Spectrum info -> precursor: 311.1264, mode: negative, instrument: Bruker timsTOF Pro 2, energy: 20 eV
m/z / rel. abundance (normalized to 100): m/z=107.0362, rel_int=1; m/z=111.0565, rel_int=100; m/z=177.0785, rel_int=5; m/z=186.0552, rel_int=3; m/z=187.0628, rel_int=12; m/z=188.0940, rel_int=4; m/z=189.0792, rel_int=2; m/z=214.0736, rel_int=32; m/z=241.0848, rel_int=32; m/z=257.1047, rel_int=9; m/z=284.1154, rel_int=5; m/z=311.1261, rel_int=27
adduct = [M-H]-
formula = C15H16N6O2
smiles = c1(Cn2cc(NC(=O)c3ccncc3)cn2)noc(CCC)n1
